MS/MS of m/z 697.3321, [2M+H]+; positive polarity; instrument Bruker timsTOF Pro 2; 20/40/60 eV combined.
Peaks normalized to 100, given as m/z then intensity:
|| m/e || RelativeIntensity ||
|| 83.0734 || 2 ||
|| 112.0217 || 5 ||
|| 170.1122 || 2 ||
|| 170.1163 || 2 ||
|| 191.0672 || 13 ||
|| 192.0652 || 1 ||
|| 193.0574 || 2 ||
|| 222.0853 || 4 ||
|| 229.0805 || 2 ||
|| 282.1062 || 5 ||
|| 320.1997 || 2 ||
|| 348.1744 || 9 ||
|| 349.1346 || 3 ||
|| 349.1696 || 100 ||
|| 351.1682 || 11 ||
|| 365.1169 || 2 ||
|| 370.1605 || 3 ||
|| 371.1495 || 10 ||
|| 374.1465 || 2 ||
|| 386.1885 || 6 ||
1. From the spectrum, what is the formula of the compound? C17H24N4O2S
2. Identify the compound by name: 4-(4-methyl-4H-1,2,4-triazol-3-yl)-1-[3-(propan-2-yl)benzenesulfonyl]piperidine
3. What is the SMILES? n1cn(C)c(C2CCN(S(=O)(=O)c3cccc(C(C)C)c3)CC2)n1
